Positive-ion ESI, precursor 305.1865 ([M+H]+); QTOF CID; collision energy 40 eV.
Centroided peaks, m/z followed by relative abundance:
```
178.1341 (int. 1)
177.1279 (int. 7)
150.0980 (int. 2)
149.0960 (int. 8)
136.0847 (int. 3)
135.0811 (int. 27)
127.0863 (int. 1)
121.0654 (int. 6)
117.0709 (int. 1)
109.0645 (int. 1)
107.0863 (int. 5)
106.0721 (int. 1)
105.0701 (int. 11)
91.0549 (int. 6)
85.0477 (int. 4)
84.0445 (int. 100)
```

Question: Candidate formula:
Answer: C17H24N2O3
Question: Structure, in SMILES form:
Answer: C1NC(=O)CC1NC(=O)C(C)Oc1cc(C)ccc1C(C)C
